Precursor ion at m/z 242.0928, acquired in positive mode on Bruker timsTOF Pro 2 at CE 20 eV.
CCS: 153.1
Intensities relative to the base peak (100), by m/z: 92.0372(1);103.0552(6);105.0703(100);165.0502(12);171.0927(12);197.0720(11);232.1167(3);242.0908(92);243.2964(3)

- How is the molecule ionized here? [M+H-CH3OH]+
- What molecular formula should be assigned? C14H15N3O3
- Rings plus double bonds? 9
- Which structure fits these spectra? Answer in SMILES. c1ccccc1C(C)C(=O)Nc1cn[nH]c1C(=O)OC
